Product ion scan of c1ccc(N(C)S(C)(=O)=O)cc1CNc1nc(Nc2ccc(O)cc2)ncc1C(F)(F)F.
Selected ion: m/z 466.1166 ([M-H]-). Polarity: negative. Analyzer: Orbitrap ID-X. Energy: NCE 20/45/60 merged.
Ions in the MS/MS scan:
78.9853 19 CH3O2S-
93.9961 10 CH4NO2S-
120.0812 18 C8H10N-
132.0322 19
133.0401 44
221.0823 15
231.1492 12
326.1039 100
327.1116 63
328.1193 23
342.1353 19
346.1102 44
347.1180 37
367.1243 28 C19H19N4O2S-
368.1320 15 C19H16F2N5O-
387.1310 10 C19H16F3N5O-
388.1393 36 C19H17F3N5O-
446.1101 13 C20H18F2N5O3S-
466.1170 70 C20H19F3N5O3S-
